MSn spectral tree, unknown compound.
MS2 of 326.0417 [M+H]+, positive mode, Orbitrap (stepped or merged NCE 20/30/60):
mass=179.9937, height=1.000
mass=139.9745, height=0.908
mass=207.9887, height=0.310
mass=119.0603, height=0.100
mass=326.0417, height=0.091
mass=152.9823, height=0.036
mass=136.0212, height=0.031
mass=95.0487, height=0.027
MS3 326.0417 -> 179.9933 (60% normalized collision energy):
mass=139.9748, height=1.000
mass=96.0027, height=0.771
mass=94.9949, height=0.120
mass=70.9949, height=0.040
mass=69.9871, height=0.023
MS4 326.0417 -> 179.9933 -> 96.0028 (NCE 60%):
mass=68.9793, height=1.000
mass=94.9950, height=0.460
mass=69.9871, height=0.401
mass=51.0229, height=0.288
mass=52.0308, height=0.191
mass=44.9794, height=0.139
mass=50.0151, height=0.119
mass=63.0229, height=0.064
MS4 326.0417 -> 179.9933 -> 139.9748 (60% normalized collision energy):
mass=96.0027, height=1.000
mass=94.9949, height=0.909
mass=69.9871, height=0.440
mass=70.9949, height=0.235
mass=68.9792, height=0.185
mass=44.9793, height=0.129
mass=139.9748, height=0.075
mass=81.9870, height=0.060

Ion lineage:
C16H12N3OS2+ -(C8H6N2O)-> C8H6NS2+ -(C2H2N)-> C6H4S2+
What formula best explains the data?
C16H11N3OS2
Deduced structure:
c1ccc(-c2noc(Cc3nc(-c4cccs4)cs3)n2)cc1
